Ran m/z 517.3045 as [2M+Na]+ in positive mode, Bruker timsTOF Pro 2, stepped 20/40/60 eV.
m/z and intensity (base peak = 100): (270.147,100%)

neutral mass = 247.1572
formula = C15H21NO2
fragments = 270.147 C15H21NNaO2+
rdbe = 6
